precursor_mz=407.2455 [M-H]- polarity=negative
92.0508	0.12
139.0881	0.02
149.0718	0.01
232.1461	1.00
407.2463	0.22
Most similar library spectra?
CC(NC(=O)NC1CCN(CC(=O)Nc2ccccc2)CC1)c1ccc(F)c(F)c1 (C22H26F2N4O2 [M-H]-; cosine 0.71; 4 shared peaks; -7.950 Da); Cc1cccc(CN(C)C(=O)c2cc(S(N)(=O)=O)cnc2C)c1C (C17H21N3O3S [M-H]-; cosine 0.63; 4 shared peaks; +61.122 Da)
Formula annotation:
C24H32N4O2
Major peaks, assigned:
232.1461 C13H18N3O-; 92.0508 C6H6N-
Enter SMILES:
CC(C)C(NC(=O)NC1CCN(CC(=O)Nc2ccccc2)CC1)c1ccccc1
Instrument:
Bruker timsTOF Pro 2
Energy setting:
20/40/60 eV combined
Collision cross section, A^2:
198.7
